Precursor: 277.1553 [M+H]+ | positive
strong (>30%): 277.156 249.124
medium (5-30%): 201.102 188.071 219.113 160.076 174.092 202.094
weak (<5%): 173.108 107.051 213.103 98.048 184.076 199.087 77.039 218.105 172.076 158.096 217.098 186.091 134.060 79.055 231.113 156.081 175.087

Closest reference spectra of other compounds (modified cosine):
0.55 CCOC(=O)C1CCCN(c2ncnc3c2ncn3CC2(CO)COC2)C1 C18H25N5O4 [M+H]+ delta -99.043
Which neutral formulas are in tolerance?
C12H21FN2O4 (-1.9 ppm), C15H20N2O3 (+2.3 ppm), C13H25O4P (-3.7 ppm), C14H25ClO3 (-4.3 ppm), C8H17FN8O2 (+7.9 ppm); 14 CHNOPSFCl formulas within 10 ppm
Formula:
C15H20N2O3
Which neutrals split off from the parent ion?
C2H4 (ethylene) to 249.124
Top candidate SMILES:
Cc1ccc(O)c(NC(=O)C2(C3(O)CNC3)CCC2)c1
Q: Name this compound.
N-(2-hydroxy-5-methylphenyl)-1-(3-hydroxyazetidin-3-yl)cyclobutane-1-carboxamide
Instrument:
Bruker timsTOF Pro 2
CE:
20/40/60 eV combined
Collision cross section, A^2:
166.3
